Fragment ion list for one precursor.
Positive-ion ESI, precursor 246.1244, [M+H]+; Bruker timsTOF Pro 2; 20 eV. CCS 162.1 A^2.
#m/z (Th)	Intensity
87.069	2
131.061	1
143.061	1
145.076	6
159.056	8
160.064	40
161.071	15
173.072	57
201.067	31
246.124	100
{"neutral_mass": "245.1164", "precursor_ion": "C13H16N3O2+", "formula": "C13H15N3O2", "groups": "amide, benzene ring, pyrazole", "smiles": "CCNC(=O)COc1ccc(-n2cccn2)cc1"}
